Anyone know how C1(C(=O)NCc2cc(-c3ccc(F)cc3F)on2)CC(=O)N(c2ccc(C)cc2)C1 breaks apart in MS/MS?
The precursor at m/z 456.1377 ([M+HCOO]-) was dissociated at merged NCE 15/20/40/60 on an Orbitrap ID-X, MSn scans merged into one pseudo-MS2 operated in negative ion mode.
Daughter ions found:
# STRONG [> 30 %]
65.9984 [C3NO-] 160.0203 [C9H3FNO-] 180.0266 [C9H4F2NO-] 291.0587 [C14H9F2N2O3-]
# MEDIUM [5–30 %]
93.0146 [C6H2F-] 113.0209 [C6H3F2-] 138.0160 410.1321 [C22H18F2N3O3-]
